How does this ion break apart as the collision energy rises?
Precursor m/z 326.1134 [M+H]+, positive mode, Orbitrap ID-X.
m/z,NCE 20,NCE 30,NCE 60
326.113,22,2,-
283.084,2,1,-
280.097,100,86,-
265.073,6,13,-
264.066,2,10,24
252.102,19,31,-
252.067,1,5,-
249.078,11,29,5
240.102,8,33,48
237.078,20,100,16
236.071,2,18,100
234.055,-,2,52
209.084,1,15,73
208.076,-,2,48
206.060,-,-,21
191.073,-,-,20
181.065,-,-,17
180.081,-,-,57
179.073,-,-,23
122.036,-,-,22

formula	C17H15N3O4
smiles	COc1ccc(-n2nnc(C(=O)O)c2-c2ccccc2)cc1OC
name	1-(3,4-dimethoxyphenyl)-5-phenyl-1H-1,2,3-triazole-4-carboxylic acid
